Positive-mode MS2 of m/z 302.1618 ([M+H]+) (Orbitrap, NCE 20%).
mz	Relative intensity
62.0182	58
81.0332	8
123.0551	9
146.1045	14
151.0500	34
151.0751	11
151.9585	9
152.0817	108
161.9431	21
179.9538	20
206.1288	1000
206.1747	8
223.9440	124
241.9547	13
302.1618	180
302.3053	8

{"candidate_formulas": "C7H21ClFN9O (+1.2 ppm), C15H19N5O2 (+2.2 ppm), C11H24FNO7 (+2.8 ppm), C14H24ClN3O2 (-3.9 ppm); 11 CHNOPSFCl formulas within 5 ppm", "formula": "C15H19N5O2", "fragments": "206.1288 C11H16N3O+; 152.0817 C7H10N3O+", "groups": "piperidine, pyrimidine", "smiles": "Cn1cnc(N2CCCC(COc3ncccn3)C2)cc1=O"}
